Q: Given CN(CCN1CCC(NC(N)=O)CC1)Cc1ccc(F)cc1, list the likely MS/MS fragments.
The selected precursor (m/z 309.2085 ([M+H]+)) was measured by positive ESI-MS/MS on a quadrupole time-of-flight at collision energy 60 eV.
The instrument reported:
MZ 83.0300 INT 8
MZ 109.0456 INT 100 [C7H6F+]
MZ 110.0971 INT 6 [C7H12N+]
MZ 113.0718 INT 3 [C5H9N2O+]
MZ 153.1034 INT 14 [C8H13N2O+]
Collision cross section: 168.5
